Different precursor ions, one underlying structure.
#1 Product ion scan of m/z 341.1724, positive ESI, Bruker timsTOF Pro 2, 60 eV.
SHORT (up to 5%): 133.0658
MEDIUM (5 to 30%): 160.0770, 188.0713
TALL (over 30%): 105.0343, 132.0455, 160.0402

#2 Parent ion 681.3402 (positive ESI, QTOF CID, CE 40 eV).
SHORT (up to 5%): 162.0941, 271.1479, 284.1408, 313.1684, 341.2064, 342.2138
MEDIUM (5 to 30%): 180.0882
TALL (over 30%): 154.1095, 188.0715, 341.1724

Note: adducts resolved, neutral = 340.1651 from 341.1724 as [M+H]+; 340.1665 from 681.3402 as [2M+H]+.
FORMULA	C17H20N6O2
FRAGMENTS	from the [M+H]+ precursor, 188.0713 C11H10NO2+; 160.0770 C10H10NO+; 160.0402 C9H6NO2+; 132.0455 C8H6NO+
SMILES	CCOc1ccc2cc(C(=O)N3CCCC(c4nnn[nH]4)C3)[nH]c2c1
